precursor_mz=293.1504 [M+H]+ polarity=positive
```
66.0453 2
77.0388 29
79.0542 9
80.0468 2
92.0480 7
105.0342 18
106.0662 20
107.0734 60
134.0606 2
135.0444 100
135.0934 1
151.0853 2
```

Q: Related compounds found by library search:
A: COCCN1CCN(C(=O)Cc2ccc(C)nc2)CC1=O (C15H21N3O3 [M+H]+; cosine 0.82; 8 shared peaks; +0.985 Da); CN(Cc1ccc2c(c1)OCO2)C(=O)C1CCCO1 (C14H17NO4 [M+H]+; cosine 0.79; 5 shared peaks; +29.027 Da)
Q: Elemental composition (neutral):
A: C15H20N2O4
Q: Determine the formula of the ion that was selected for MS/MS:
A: C15H21N2O4+
Q: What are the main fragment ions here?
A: 135.0444 C8H7O2+; 107.0734 C7H9N+; 106.0662 C7H8N+; 105.0342 C7H5O+; 79.0542 C6H7+; 77.0388 C6H5+
Q: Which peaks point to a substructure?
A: 135.0444 = methylenedioxybenzyl or methoxybenzoyl, 77.0388 = phenyl
Q: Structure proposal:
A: CCN(C)C(=O)C(C)NC(=O)Cc1ccc2c(c1)OCO2
Q: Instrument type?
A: Bruker timsTOF Pro 2
Q: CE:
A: 60 eV
Q: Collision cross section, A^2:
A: 169.1
